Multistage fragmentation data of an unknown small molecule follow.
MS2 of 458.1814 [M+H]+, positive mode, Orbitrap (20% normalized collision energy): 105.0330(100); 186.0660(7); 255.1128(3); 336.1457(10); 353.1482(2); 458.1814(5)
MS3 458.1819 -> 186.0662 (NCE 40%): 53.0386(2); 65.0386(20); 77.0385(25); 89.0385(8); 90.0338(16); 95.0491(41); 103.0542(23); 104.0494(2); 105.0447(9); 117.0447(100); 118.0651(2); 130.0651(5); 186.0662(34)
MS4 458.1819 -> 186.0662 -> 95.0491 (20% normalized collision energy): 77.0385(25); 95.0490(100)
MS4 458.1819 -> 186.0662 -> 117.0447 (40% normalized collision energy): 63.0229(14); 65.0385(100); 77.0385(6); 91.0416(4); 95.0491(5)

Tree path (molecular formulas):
C25H24N5O4+ -(C15H16N2O3)-> C10H8N3O+ -(C3H3NO)-> C7H5N2+
FORMULA	C25H23N5O4
SMILES	O=C(Nc1cc(OC)c(NC(=O)c2nn(-c3ccccc3)nc2C)cc1OC)c1ccccc1
